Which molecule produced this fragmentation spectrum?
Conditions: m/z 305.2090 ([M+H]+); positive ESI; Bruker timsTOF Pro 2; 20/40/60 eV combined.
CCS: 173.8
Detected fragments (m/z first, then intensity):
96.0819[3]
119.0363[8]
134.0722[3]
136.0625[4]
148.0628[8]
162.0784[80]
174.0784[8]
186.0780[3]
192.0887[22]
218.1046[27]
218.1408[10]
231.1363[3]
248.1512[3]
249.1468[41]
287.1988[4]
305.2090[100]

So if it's [M+H]+, the molecule itself is 305.2090 - 1.0073 = 304.2017 Da.
Searched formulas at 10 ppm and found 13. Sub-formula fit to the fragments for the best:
C17H27F3O +1.1 ppm, 21%
C15H24N6O +1.9 ppm, 89%
C15H32N2S2 +3.4 ppm, 29%
Only C15H24N6O explains m/z 162.0784, assigning it to C7H8N5+; C15H32N2S2 does not.
Given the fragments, C15H24N6O is the most plausible formula (+1.9 ppm; RDBE 7).
Key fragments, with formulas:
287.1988 C15H23N6+, loss of water (H2O)
249.1468 C11H17N6O+, loss of butene (C4H8)
218.1408 C11H16N5+, loss of C4H9NO
218.1046 C10H12N5O+, loss of C5H13N
192.0887 C8H10N5O+, loss of C7H15N
174.0784 C8H8N5+, loss of C7H17NO
162.0784 C7H8N5+, loss of C8H17NO
148.0628 C6H6N5+, loss of C9H19NO
119.0363 C5H3N4+, loss of C10H22N2O
Possible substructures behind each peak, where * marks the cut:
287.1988 *CC1CN(c2ncnc3c2cnn3C(C)(C)C)CCN1C
249.1468 *n1ncc2c(N3CCN(C)C(CO)C3)ncnc21
119.0363 *c1ncnc2c1cnn2*
Spectrum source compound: CN1CCN(c2ncnc3c2cnn3C(C)(C)C)CC1CO, C15H24N6O.
